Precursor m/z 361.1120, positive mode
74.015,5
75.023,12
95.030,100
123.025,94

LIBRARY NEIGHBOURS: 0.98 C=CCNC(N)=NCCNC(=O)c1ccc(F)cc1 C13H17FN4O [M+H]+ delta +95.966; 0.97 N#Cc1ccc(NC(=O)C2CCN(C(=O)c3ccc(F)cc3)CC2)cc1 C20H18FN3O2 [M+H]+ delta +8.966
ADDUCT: [M+H]+
FORMULA: C19H18ClFN2O2
PRECURSOR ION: C19H19ClFN2O2+
SMILES: C1CC(C(=O)Nc2ccc(Cl)cc2)CCN1C(=O)c1ccc(F)cc1
INSTRUMENT: Bruker timsTOF Pro 2
COLLISION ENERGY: 60 eV
CCS: 188.8
